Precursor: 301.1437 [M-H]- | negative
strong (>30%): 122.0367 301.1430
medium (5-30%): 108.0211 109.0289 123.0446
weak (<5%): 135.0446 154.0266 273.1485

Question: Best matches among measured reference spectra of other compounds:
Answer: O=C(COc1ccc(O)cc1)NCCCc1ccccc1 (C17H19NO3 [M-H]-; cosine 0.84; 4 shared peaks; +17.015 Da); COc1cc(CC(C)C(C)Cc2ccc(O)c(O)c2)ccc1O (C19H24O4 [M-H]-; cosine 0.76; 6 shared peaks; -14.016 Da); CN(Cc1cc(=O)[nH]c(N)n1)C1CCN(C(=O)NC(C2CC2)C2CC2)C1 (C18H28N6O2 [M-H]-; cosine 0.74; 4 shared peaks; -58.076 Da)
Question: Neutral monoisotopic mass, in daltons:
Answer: 302.1518
Question: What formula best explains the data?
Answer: C18H22O4
Question: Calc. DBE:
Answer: 8
Question: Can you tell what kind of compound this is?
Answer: Lignans, neolignans and related compounds / Dibenzylbutane lignans
Question: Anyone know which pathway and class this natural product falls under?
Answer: Shikimates and Phenylpropanoids; Lignans
Question: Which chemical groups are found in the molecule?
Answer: phenol; benzene ring
Question: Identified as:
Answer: Masoprocol
Question: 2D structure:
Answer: CC(Cc1ccc(O)c(O)c1)C(C)Cc1ccc(O)c(O)c1
Question: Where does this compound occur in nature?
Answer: Schisandra chinensis, Larrea tridentata, Larrea divaricata, Larrea cuneifolia
Question: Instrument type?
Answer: Orbitrap ID-X
Question: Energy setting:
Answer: 45% (normalized)
